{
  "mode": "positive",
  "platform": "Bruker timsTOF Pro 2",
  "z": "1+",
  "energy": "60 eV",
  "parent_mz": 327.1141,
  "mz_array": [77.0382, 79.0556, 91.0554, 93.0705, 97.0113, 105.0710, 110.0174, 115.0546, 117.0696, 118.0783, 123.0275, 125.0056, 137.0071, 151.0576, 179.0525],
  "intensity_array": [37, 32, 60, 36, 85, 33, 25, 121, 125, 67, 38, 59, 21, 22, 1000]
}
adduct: [M+Na]+
fragments: 179.0525 C10H11OS+; 125.0056 C6H5OS+; 97.0113 C5H5S+
formula: C16H20N2O2S
smiles: Cc1cc(CN(C)C(=O)c2cc3c(s2)CCCCC3)no1
